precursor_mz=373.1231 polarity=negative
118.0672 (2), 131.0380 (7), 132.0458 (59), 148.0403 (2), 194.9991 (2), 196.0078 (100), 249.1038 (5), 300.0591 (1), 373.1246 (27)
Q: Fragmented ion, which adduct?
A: [M-H]-
Q: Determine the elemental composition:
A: C19H22N2O4S
Q: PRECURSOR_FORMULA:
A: C19H21N2O4S-
Q: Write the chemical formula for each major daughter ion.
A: 196.0078 C8H6NO3S-; 132.0458 C8H6NO-; 131.0380 C8H5NO-
Q: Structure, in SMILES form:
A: Cc1c(COC(C)C)cccc1NS(=O)(=O)c1ccc2c(c1)CC(=O)N2
Q: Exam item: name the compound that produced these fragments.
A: N-{2-methyl-3-[(propan-2-yloxy)methyl]phenyl}-2-oxo-2,3-dihydro-1H-indole-5-sulfonamide
Q: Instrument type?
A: Bruker timsTOF Pro 2
Q: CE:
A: 40 eV
Q: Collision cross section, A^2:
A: 191.6
